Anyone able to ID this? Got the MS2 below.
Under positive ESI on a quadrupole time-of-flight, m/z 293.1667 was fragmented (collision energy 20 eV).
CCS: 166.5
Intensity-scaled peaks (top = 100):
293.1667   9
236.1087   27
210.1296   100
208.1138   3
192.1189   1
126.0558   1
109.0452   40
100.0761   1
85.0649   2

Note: [M+H]+ assumed; M = 293.1667 - 1.0073 = 292.1594 Da.
15 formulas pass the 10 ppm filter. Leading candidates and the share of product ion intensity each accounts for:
C9H21FN8S +0.1 ppm, 99%
C13H22F2N2O3 -1.5 ppm, 77%
C16H21FN2O2 +2.5 ppm, 100%
C9H18F2N8O +7.7 ppm, 99%
C11H19F3N6 -9.9 ppm, 82%
Anyone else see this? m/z 126.0558 fits C6H8NO2+ from C16H21FN2O2 but nothing from C9H21FN8S.
Formula C16H21FN2O2 matches the most product ion signal (+2.5 ppm, 7 rings plus double bonds).
Fragments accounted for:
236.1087 C13H15FNO2+, loss of C3H7N
210.1296 C12H17FNO+, loss of C4H5NO
208.1138 C12H15FNO+, loss of C4H7NO
109.0452 C7H6F+, loss of C9H16N2O2; fluorobenzyl
Possible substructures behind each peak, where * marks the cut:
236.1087 *C(=O)N(Cc1cccc(F)c1)CC1CCCO1
210.1296 *N(Cc1cccc(F)c1)CC1CCCO1
208.1138 *N(Cc1cccc(F)c1)CC1CCCO1
109.0452 *Cc1cccc(F)c1
We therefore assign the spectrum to C1CCOC1CN(Cc1cccc(F)c1)C(=O)NC1CC1, a compound of formula C16H21FN2O2.
